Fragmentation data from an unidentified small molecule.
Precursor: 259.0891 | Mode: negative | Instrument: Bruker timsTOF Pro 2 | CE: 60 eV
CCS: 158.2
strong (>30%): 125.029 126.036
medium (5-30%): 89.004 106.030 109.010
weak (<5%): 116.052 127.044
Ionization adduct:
[M-H]-
Identify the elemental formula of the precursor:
C14H12FN2O2-
For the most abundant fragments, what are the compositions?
126.036 C6H5FNO-, 125.029 C6H4FNO-, 106.030 C6H4NO-
Which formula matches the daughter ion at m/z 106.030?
C6H4NO-
What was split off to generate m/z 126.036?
C8H7NO
Formula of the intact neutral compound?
C14H13FN2O2
How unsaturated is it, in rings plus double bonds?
9
Can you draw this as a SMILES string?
O=C(CCc1ccccn1)Nc1cc(F)ccc1O
